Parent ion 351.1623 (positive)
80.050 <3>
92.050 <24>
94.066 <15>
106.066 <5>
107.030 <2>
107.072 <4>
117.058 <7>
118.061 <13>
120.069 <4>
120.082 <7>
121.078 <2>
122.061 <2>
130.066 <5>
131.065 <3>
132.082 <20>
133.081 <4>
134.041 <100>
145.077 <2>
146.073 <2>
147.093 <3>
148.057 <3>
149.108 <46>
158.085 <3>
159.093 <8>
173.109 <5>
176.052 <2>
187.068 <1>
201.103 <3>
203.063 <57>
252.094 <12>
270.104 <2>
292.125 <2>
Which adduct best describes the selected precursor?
[M+H]+
Monoisotopic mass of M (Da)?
350.1543
Formulas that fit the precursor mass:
C20H19FN4O (+2.1 ppm), C13H27N4O3PS (+2.5 ppm), C10H25F2N4O5P (+5.6 ppm), C16H28Cl2N2O2 (+6.4 ppm); 63 CHNOPSFCl formulas within 10 ppm
Proposed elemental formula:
C20H19FN4O
Common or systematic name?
3-({[(2S,3R)-1-cyclopropyl-5-oxo-2-(pyridin-3-yl)pyrrolidin-3-yl]amino}methyl)-4-fluorobenzonitrile
Give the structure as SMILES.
N1(C2CC2)C(=O)CC(NCc2cc(C#N)ccc2F)C1c1cccnc1
MS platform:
Bruker timsTOF Pro 2
Energy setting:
40 eV
Collision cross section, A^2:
181.4
